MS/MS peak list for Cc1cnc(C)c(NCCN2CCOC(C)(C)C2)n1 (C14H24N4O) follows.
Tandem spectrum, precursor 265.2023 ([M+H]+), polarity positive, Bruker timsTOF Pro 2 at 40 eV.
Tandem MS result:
| m/z | rel. int. |
|---|---|
| 80.0499 | 8 |
| 107.0607 | 28 |
| 123.0923 | 3 |
| 142.1231 | 5 |
| 150.1029 | 100 |
CCS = 160.5
